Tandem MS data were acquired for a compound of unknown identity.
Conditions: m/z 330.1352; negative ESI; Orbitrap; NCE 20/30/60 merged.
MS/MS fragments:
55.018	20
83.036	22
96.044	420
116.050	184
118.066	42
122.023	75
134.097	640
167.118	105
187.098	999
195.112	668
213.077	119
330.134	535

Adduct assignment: [M-H]-
Monoisotopic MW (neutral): 331.1433
Precursor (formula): C19H16N5O-
Identify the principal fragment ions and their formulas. 213.077 C11H9N4O-; 187.098 C10H11N4-; 122.023 C4H2N4O-; 118.066 C8H8N-; 116.050 C8H6N-; 96.044 C3H4N4-
Which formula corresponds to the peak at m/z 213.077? C11H9N4O-
Name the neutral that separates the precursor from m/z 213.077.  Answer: C8H7N
Which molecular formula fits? C19H17N5O
Rings/DBs: 14
Please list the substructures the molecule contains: amide, benzene ring, indole
Putative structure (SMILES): O=C(Nc1n[nH]c(CCc2ccccc2)n1)c1ccc2cc[nH]c2c1
